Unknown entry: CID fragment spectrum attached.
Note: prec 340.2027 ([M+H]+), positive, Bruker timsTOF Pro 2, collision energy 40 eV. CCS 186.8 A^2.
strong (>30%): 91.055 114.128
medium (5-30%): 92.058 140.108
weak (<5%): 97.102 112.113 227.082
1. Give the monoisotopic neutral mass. 339.1947
2. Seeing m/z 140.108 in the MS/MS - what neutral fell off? C12H12N2O
3. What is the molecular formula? C20H25N3O2
4. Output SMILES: CCC1CCCCN1C(=O)Nc1cccn(Cc2ccccc2)c1=O
